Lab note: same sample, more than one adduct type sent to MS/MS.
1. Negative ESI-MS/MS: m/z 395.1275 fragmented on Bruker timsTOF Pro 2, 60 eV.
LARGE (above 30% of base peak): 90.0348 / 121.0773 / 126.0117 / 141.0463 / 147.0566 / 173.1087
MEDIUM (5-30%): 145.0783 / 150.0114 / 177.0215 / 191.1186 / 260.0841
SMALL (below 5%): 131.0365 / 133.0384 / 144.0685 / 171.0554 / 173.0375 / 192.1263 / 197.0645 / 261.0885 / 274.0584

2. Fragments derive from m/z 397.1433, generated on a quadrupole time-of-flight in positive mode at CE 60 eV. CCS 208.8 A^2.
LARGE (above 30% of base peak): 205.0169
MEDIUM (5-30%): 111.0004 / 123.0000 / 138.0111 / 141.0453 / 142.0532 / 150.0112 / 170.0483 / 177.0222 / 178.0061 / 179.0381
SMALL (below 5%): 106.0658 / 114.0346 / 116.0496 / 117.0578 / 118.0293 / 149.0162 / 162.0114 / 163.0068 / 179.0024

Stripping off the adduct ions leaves 396.1348 from 395.1275 as [M-H]-; 396.1360 from 397.1433 as [M+H]+.
- Which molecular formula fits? C21H21ClN4O2
- Annotated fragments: from the [M-H]- precursor, 191.1186 C11H15N2O-, 173.1087 C11H13N2-, 147.0566 C8H7N2O-, 141.0463 C9H5N2-, 121.0773 C7H9N2-
- SMILES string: c1ccc(NC(=O)CCC)c(C)c1NC(=O)c1cnn(-c2ccccc2Cl)c1
